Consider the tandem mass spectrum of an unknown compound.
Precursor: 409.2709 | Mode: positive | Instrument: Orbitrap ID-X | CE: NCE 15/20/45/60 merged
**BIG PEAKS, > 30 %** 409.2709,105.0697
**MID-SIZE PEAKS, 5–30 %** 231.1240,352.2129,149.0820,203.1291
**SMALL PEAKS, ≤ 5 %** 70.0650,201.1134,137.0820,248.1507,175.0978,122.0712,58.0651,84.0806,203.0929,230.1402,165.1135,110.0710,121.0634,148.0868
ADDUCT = [M+H]+
FORMULA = C23H32N6O
SMILES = CC(NC(=O)C1CCN(c2cncnc2N2CCN(C)CC2)CC1)c1ccccc1
